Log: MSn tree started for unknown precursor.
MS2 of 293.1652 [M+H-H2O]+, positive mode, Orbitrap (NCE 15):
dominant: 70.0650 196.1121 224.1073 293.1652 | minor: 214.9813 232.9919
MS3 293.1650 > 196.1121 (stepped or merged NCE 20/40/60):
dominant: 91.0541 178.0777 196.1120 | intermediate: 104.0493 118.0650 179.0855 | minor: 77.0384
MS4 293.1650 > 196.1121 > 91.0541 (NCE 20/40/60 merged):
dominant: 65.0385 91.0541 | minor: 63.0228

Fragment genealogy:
C19H21N2O+ -(C5H7NO)-> C14H14N+ -(C7H7N)-> C7H7+
Formula	C19H22N2O2
Smiles	O=C(NC(c1ccccc1)C(O)c1ccccc1)C1CCCN1
